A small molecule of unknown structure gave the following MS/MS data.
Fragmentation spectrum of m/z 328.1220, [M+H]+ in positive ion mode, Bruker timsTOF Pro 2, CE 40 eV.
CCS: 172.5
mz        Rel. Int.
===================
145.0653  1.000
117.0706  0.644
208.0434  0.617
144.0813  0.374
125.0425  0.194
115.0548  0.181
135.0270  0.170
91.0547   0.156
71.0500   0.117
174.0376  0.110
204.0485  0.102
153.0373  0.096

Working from [M+H]+: M = 328.1220 - 1.0073 = 327.1147 Da.
10 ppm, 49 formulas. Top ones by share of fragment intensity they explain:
C15H21NO5S +2.1 ppm, 97%
C9H22N5O4PS +5.2 ppm, 88%
C13H18FN5O2S -5.5 ppm, 97%
C14H22N3O2PS -7.1 ppm, 97%
C15H22ClN3OS -7.6 ppm, 97%
Tie-break: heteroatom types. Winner C15H21NO5S (+2.1 ppm, RDBE 6); runner-up C13H18FN5O2S needs more element kinds.
Observed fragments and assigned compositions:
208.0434 C10H10NO2S+, loss of C5H12O3
145.0653 C10H9O+, loss of C5H13NO4S
144.0813 C10H10N+, loss of C5H12O5S
135.0270 C8H7S+, loss of C7H15NO5
125.0425 C7H9S+, loss of C8H13NO5
117.0706 C9H9+, loss of C6H13NO5S
115.0548 C9H7+, loss of C6H15NO5S
91.0547 C7H7+, loss of C8H15NO5S; benzyl/tropylium
71.0500 C4H7O+, loss of C11H15NO4S
Substructure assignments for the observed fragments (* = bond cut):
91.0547 *c1ccc(C)cc1*
Output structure COCCC(CO)NC(=O)C1Cc2cc(C)ccc2S1(=O)=O, formula C15H21NO5S.
